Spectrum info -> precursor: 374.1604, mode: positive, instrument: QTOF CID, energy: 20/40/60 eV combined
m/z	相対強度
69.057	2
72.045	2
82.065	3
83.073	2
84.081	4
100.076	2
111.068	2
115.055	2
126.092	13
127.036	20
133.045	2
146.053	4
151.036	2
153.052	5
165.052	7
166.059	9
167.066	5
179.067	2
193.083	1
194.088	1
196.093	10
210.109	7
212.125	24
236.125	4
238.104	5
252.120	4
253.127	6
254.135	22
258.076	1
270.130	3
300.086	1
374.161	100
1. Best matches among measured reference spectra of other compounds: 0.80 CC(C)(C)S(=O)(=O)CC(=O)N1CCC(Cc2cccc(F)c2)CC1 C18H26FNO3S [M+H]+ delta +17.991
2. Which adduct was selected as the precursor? [M+H]+
3. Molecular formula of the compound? C18H25F2NO3S
4. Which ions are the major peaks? 254.135 C14H18F2NO+, 212.125 C12H16F2N+, 127.036 C7H5F2+
5. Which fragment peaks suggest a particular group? 84.081 = tetrahydropyridinium (piperidine type)
6. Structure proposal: c1(F)ccc(CC2CCN(C(=O)CS(=O)(=O)CC(C)C)CC2)cc1F
7. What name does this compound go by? 1-{4-[(3,4-difluorophenyl)methyl]piperidin-1-yl}-2-(2-methylpropanesulfonyl)ethan-1-one
